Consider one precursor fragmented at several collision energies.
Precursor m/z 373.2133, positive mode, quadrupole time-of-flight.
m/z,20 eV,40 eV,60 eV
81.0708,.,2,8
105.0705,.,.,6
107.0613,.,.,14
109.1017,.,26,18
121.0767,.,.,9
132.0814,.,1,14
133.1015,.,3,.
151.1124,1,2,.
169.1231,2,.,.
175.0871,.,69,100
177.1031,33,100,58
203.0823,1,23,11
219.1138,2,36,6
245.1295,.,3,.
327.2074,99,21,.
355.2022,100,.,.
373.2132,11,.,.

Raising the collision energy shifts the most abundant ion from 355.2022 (C21H27N2O3+) to 175.0871 (C10H11N2O+).
Q: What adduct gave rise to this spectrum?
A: [M+H]+
Q: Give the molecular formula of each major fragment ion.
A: 355.2022 C21H27N2O3+, 327.2074 C20H27N2O2+, 219.1138 C12H15N2O2+, 203.0823 C11H11N2O2+, 177.1031 C10H13N2O+, 175.0871 C10H11N2O+, 132.0814 C9H10N+, 109.1017 C8H13+
Q: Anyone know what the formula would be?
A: C21H28N2O4
Q: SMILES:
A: CC(CC(=O)O)(C(=O)Nc1ccc(N2CCCC2=O)cc1)C1CCCCC1
Q: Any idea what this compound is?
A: 3-cyclohexyl-3-methyl-3-{[4-(2-oxopyrrolidin-1-yl)phenyl]carbamoyl}propanoic acid
